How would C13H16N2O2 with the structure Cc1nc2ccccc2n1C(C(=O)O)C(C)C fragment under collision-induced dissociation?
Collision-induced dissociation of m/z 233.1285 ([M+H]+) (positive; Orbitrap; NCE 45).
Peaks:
strong (>30%): 133.0756 [C8H9N2+]
medium (5-30%): 59.0488 [C3H7O+] 92.0491
weak (<5%): 55.0540 [C4H7+] 233.1281 [C13H17N2O2+]
